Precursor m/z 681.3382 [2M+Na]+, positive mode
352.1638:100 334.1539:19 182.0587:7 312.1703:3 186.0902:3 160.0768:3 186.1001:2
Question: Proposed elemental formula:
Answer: C18H23N3O3
Question: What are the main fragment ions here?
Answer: 352.1638 C18H23N3NaO3+; 312.1703 C18H22N3O2+; 182.0587 C10H9NNaO+
Question: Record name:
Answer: 1-(8-hydroxy-1,2,3,4-tetrahydroquinolin-1-yl)-4-(3-propyl-1,2,4-oxadiazol-5-yl)butan-1-one
Question: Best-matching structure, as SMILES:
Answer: CCCc1noc(CCCC(=O)N2CCCc3cccc(O)c32)n1
Question: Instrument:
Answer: Bruker timsTOF Pro 2
Question: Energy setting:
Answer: 60 eV
Question: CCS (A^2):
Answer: 247.5
